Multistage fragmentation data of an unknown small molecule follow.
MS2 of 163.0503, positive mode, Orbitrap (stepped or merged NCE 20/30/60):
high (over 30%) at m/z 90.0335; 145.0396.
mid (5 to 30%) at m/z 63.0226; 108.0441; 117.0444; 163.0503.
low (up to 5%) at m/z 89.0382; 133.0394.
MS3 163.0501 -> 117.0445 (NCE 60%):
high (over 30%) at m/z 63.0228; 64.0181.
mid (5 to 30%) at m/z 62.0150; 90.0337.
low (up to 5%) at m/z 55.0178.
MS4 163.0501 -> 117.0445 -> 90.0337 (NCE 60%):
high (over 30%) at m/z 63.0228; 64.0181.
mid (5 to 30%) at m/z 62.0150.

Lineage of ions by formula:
C8H7N2O2+ -(CH2O2)-> C7H5N2+ -(CHN)-> C6H4N+
adduct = [M+H]+
formula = C8H6N2O2
smiles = O=C(O)c1ccc2cccnn12
